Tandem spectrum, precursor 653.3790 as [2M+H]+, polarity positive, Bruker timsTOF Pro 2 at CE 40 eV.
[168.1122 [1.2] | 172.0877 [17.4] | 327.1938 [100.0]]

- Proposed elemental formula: C17H22N6O
- Which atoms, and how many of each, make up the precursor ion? C34H45N12O2+
- Major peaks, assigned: 327.1938 C17H23N6O+; 172.0877 C10H10N3+
- Number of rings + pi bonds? 10
- Substructure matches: tertiary amine, urea, pyridine, piperidine, pyrazole
- Can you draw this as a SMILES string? CN1C(=O)NC2CN(Cc3cn(C)nc3-c3ccncc3)CCC21
